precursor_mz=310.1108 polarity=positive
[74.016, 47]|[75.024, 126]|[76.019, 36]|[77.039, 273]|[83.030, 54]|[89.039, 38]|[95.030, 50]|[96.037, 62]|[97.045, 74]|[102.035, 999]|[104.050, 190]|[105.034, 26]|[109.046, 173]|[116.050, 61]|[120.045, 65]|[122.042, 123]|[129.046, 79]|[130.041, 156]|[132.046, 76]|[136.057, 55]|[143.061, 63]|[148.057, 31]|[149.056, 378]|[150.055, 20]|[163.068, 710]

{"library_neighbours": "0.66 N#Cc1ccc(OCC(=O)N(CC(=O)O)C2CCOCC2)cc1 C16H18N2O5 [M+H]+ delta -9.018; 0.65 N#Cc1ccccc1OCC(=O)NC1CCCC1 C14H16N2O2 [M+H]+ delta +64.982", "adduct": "[M+H]+", "formula": "C16H12FN5O", "smiles": "c1(COc2ccccc2C#N)nnnn1-c1cc(C)ccc1F", "name": "2-{[1-(2-fluoro-5-methylphenyl)-1H-1,2,3,4-tetrazol-5-yl]methoxy}benzonitrile", "instrument": "Bruker timsTOF Pro 2", "collision_energy": "60 eV", "ccs": "168.3"}
